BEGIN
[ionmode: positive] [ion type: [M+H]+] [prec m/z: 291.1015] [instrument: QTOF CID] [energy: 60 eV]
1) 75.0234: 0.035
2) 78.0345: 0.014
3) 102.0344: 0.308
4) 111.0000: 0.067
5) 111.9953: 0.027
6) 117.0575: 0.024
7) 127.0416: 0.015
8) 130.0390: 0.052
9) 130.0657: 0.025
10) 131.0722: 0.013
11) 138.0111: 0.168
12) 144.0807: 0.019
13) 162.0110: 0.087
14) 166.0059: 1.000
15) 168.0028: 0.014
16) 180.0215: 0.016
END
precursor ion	C14H16ClN4O+
formula	C14H15ClN4O
rdbe	9
groups	amide, benzene ring, aryl chloride
smiles	C(=O)(c1cnnn1C)N1CCCCc2ccc(Cl)cc21
name	8-chloro-1-(1-methyl-1H-1,2,3-triazole-5-carbonyl)-2,3,4,5-tetrahydro-1H-1-benzazepine
